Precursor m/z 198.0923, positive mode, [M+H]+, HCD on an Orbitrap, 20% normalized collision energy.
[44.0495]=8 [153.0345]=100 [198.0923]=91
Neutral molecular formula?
C10H12FNO2
Write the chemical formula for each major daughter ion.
153.0345 C8H6FO2+, 44.0495 C2H6N+
Which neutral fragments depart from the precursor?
C2H7N (dimethylamine or ethylamine) to 153.0345
Tentative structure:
N(C)(C)Cc1cc(C(=O)O)ccc1F
